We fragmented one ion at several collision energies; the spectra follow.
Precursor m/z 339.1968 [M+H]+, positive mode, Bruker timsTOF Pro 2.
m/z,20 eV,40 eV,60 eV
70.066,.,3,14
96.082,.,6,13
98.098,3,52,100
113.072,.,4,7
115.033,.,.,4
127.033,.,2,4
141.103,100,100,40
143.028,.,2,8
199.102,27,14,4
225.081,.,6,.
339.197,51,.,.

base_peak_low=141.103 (C7H13N2O+); base_peak_high=98.098 (C6H12N+)
- Main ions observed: 199.102 C8H15N4S+, 141.103 C7H13N2O+, 98.098 C6H12N+, 96.082 C6H10N+, 70.066 C4H8N+
- Anyone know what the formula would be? C15H26N6OS
- Enter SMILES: CCc1nsc(N2CCN(C(=O)NC3CCN(C)CC3)CC2)n1
- Proper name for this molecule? 4-(3-ethyl-1,2,4-thiadiazol-5-yl)-N-(1-methylpiperidin-4-yl)piperazine-1-carboxamide
